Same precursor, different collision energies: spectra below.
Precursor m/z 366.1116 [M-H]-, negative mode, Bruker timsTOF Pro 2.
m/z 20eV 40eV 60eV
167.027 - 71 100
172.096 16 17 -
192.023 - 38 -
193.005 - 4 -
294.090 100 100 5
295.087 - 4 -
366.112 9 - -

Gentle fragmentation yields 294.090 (C15H17ClNO3-) as the main ion, while stronger fragmentation makes 167.027 (C9H8ClO-) the main ion.
Identify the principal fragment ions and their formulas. 294.090 C15H17ClNO3-; 192.023 C10H7ClNO-; 172.096 C8H14NO3-; 167.027 C9H8ClO-. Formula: C18H22ClNO5. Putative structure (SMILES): C(=O)(C1COc2ccc(Cl)cc2C1)N(CCC(=O)O)C1CCOCC1.
